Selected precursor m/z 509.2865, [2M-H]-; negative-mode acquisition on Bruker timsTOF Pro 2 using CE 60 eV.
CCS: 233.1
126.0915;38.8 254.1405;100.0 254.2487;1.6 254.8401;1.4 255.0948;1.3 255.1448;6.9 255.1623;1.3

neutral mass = 255.1471
formula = C13H21NO4
fragments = 254.1405 C13H20NO4-; 126.0915 C7H12NO-
groups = carboxylic acid; amide; alcohol; piperidine
smiles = CC1(C(=O)N2CCC(O)(C(=O)O)CC2)CCCC1
